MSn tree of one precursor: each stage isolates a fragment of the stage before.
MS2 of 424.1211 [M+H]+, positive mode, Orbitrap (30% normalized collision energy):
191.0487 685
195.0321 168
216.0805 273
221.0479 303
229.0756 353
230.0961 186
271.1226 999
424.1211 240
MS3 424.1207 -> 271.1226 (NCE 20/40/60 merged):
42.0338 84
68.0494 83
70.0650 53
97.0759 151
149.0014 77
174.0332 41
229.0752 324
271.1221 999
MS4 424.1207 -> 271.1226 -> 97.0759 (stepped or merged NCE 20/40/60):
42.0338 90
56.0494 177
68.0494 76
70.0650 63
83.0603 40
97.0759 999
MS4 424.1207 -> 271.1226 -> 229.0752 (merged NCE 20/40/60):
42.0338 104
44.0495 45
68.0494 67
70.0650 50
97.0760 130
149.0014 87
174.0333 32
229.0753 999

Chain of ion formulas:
C18H23ClN5O3S+ -(C7H4ClNO)-> C11H19N4O2S+ -(C6H10N2O2S)-> C5H9N2+
C18H23ClN5O3S+ -(C7H4ClNO)-> C11H19N4O2S+ -(C3H6)-> C8H13N4O2S+
{"formula": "C18H22ClN5O3S", "smiles": "CC(C)n1cnc(S(=O)(=O)N(C)C2CN(Cc3noc4ccc(Cl)cc34)C2)c1"}
